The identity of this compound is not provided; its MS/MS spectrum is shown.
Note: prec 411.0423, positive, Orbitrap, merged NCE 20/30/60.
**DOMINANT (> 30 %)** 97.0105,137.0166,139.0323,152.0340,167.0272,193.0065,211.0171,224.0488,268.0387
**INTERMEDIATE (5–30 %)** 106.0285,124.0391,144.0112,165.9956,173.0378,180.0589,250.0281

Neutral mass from [M+H]+: 411.0423 - 1.0073 = 410.0350 Da.
The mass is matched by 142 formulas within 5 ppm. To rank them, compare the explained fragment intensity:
C14H16ClFN2O7S -0.1 ppm, 100%
C17H11N6O3PS -0.2 ppm, 100%
C18H11ClN6O2S -0.6 ppm, 100%
C10H15ClN8O4S2 +1.0 ppm, 100%
C15H14N4O6S2 -1.1 ppm, 100%
Parsimony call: C15H14N4O6S2 (-1.1 ppm, RDBE 11) beats C17H11N6O3PS, which covers the fragments equally but needs more heteroatom kinds.
Interpreting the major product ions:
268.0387 C10H10N3O4S+, loss of C5H5NO2S
211.0171 C8H7N2O3S+, loss of C7H8N2O3S
193.0065 C8H5N2O2S+, loss of C7H10N2O4S
167.0272 C7H7N2OS+, loss of C8H8N2O5S
152.0340 C7H6NO3+, loss of C8H9N3O3S2
139.0323 C6H7N2S+, loss of C9H8N2O6S
137.0166 C6H5N2S+, loss of C9H10N2O6S
Possible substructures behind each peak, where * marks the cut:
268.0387 *C(=O)C(*)NC(=O)C(=CCC(=O)O)c1csc(N)n1
211.0171 *C(=O)C(=CCC(=O)O)c1csc(N)n1
193.0065 *C(=O)CC=C(C(*)=O)c1csc(N)n1
139.0323 *CC=C(*)c1csc(N)n1
The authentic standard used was ceftibuten, C15H14N4O6S2, SMILES C(=O)(O)C1=CCSC2C(NC(=O)C(=CCC(=O)O)c3csc(N)n3)C(=O)N12.
What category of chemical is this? Lactams / Beta lactams
